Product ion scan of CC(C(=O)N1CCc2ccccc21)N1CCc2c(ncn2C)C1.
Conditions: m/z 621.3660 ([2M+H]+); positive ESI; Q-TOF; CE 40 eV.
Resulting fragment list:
mass 109.075 | rel_int 8 | ion C6H9N2+
mass 164.118 | rel_int 15 | ion C9H14N3+
mass 311.187 | rel_int 100 | ion C18H23N4O+
